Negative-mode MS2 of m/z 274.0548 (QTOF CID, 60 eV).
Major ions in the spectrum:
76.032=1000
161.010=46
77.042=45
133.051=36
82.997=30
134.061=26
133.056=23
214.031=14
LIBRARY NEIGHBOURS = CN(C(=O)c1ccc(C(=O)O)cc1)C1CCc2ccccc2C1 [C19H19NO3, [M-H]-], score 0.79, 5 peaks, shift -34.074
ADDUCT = [M-H]-
FORMULA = C14H13NO3S
FRAGMENTS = 76.032 C6H4-
SMILES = CN(Cc1ccsc1)C(=O)c1ccc(C(=O)O)cc1
NAME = 4-{methyl[(thiophen-3-yl)methyl]carbamoyl}benzoic acid
